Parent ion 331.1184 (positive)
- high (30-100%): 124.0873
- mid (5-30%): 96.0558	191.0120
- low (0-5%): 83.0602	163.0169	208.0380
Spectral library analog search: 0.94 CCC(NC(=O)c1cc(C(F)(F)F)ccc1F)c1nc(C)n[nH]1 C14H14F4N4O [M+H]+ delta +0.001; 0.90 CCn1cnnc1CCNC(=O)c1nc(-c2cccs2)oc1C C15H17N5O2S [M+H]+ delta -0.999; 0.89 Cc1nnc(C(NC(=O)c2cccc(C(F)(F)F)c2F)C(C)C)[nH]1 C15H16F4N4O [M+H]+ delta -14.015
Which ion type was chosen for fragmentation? [M+H]+
Neutral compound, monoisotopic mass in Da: 330.1104
What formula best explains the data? C14H14F4N4O
Notes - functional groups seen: amide; benzene ring; trifluoromethyl; aryl fluoride
Enter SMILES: CCC(NC(=O)c1cccc(C(F)(F)F)c1F)c1nc(C)n[nH]1
What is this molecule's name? 2-fluoro-N-[1-(3-methyl-1H-1,2,4-triazol-5-yl)propyl]-3-(trifluoromethyl)benzamide
Which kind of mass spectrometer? Bruker timsTOF Pro 2
CE: 40 eV
CCS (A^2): 175.1
